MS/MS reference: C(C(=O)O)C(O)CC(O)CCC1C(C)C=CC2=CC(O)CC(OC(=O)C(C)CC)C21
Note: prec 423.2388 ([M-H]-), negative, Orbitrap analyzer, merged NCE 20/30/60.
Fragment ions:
Tall: 59.013 / 85.029 / 101.060 / 303.159 / 321.170. Medium: 141.071 / 423.238. Short: 41.003 / 143.086 / 199.112 / 285.148 / 303.199.
